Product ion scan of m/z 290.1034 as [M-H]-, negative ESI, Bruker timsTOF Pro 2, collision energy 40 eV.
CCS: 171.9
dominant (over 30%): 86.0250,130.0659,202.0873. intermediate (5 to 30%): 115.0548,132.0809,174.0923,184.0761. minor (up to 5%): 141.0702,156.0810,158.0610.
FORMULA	C15H17NO5
SMILES	O=C(NC1(C(=O)O)CCc2ccccc21)C1COCCO1
